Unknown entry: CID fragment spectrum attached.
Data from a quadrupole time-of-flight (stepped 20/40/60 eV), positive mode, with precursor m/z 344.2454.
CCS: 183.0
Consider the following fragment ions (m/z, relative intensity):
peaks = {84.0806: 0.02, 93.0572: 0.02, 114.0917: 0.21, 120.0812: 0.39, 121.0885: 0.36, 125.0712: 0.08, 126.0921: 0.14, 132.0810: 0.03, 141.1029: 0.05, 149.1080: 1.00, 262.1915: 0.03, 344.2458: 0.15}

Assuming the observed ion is [M+H]+, M is 344.2454 - 1.0073 = 343.2381 Da.
Mass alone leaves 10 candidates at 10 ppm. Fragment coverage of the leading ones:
C16H30FN5O2 -0.7 ppm, 98%
C17H34N3O2P -2.2 ppm, 98%
C19H29N5O +2.7 ppm, 100%
C16H33N5OS -7.2 ppm, 98%
Result: C19H29N5O (+2.7 ppm, RDBE 8). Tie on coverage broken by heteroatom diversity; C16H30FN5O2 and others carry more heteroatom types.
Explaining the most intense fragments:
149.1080 C9H13N2+, loss of C10H17N3O
141.1029 C7H13N2O+, loss of C12H17N3
126.0921 C7H12NO+, loss of C12H18N4
125.0712 C6H9N2O+, loss of C13H21N3
121.0885 C8H11N+, loss of C11H19N4O
120.0812 C8H10N+, loss of C11H20N4O
114.0917 C6H12NO+, loss of C13H18N4
Verdict: CCN1CCOC(CNC(C)c2cncc(C)c2)C1c1nccn1C (formula C19H29N5O).
